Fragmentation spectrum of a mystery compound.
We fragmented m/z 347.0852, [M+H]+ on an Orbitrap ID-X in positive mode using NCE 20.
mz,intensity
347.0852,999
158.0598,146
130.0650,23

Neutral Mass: 346.0787
Precursor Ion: C17H16FN2O3S+
Formula: C17H15FN2O3S
Smiles: c1(C)cc(F)ccc1S(=O)(=O)NCc1cccnc1-c1ccco1
